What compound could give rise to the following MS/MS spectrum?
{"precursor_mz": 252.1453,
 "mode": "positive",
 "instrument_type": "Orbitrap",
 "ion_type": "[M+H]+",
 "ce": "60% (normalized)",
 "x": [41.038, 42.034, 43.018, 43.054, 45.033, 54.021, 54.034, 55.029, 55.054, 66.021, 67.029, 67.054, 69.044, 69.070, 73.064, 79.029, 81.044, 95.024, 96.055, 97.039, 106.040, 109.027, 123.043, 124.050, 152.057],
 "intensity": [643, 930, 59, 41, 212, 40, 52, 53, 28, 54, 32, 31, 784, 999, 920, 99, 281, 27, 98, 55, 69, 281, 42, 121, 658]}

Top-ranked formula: C11H17N5O2
Suggested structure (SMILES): n1(CCC(C)(C)OC)cnc2c(nnn2C)c1=O
